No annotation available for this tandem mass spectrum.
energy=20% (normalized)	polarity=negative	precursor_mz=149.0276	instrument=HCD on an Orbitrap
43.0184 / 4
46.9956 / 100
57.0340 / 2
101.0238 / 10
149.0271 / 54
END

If [M-H]- is correct, the neutral compound is 149.0276 + 1.0073 = 150.0349 Da.
There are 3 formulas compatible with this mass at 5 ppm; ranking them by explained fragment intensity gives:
C5H10O3S -1.3 ppm, 100%
C3H4F2N4O -2.9 ppm, 3%
C6H3FN4 +4.7 ppm, 0%
C3H4F2N4O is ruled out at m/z 46.9956, a fragment that C5H10O3S explains as CH3S-.
Highest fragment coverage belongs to C5H10O3S, which deviates by -1.3 ppm and has RDBE 1.
My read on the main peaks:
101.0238 C4H5O3-, loss of methanethiol (CH4S)
46.9956 CH3S-, loss of C4H6O3
43.0184 C2H3O-, loss of C3H6O2S
Proposed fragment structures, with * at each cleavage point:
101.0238 *CCC(O)C(=O)O
The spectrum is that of 2-Hydroxy-4-(methylthio)butyric acid, C5H10O3S, SMILES CSCCC(O)C(=O)O.
NPClassifier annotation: Fatty acids; Fatty Acids and Conjugates; Hydroxy fatty acids
